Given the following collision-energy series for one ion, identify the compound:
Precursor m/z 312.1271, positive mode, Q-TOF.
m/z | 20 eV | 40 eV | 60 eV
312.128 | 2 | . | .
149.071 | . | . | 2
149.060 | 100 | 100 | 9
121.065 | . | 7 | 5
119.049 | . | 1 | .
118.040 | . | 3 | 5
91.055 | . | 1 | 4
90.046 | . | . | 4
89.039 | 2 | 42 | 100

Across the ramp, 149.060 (C9H9O2+) is the base peak at the low end and 89.039 (C7H5+) at the high end.
Adduct: [M+H]+
Formula: C15H21NO4S
Smiles: C1CS(=O)(=O)CCN(C(=O)c2ccc(COC)cc2)C1C
